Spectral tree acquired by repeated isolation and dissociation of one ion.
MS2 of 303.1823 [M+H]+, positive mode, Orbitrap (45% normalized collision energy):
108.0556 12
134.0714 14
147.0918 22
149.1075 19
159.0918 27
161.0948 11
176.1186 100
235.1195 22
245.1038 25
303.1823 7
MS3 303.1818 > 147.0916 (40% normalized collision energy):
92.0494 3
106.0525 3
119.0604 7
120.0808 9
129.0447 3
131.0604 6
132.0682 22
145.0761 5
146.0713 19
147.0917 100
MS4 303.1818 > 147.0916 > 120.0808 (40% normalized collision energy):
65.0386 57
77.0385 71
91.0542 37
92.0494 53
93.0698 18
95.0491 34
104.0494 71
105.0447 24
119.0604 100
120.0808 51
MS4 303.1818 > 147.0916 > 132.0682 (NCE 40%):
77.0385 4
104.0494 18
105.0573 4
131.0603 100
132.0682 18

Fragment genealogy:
C16H23N4O2+ -(C7H12N2O2)-> C9H11N2+ -(CHN)-> C8H10N+
C16H23N4O2+ -(C7H12N2O2)-> C9H11N2+ -(CH3)-> C8H8N2+
Assigned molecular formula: C16H22N4O2
NP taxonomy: Alkaloids / Histidine alkaloids / Imidazole alkaloids
What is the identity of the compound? Aurantiamine
Annotation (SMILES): C=CC(C)(C)c1[nH]cnc1C=C1NC(=O)C(C(C)C)NC1=O
